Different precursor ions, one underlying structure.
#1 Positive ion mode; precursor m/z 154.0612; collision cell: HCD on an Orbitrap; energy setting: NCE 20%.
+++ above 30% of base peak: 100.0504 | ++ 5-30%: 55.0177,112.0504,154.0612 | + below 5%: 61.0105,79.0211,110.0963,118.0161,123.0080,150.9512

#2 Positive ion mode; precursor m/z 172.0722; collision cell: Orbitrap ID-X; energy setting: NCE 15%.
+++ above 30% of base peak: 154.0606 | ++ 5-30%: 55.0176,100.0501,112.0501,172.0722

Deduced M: 171.0645 from 154.0612 as [M+H-H2O]+, 171.0649 from 172.0722 as [M+H]+.
{"formula": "C6H9N3O3", "fragments": "from the [M+H-H2O]+ precursor, 112.0504 C4H6N3O+, 100.0504 C3H6N3O+, 55.0177 C3H3O+", "smiles": "Cn1cnn(CCC(=O)O)c1=O"}
